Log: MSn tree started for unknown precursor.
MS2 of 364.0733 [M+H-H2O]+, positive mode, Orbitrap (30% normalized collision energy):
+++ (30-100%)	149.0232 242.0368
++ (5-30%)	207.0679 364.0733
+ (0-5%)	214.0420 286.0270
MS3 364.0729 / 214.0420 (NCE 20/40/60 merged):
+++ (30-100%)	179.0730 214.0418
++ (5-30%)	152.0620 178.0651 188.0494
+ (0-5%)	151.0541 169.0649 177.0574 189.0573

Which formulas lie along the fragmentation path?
C21H15ClNO3+, minus C8H6O3 gives C13H9ClN+
Write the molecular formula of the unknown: C21H16ClNO4. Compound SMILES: O=C(Nc1ccc(Cl)cc1C(O)c1ccccc1)c1ccc2c(c1)OCO2.
